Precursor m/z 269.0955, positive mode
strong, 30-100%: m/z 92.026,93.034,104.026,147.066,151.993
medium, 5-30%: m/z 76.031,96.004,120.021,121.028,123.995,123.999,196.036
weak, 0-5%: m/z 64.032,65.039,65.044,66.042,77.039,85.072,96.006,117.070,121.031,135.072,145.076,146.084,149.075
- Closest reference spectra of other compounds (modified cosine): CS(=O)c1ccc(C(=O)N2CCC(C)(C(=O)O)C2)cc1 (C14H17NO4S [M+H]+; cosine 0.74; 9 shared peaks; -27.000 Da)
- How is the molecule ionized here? [M+H]+
- Mass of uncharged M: 268.0882
- Candidate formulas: C12H16N2O3S (+0.2 ppm), C10H18F2N2S2 (+1.0 ppm), C7H11F3N6O2 (-5.0 ppm); 30 CHNOPSFCl formulas within 10 ppm
- Which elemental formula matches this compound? C12H16N2O3S
- Which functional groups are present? amide; benzene ring
- Best-matching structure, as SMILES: CC(=O)NCCNC(=O)c1ccc(S(C)=O)cc1
- Which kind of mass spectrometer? Bruker timsTOF Pro 2
- CE: 60 eV
- Collision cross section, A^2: 164.9
